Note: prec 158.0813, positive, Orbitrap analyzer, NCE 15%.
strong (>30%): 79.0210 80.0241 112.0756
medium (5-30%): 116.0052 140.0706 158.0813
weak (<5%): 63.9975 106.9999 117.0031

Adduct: [M+H]+. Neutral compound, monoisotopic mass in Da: 157.0739. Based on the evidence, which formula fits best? C7H11NO3.
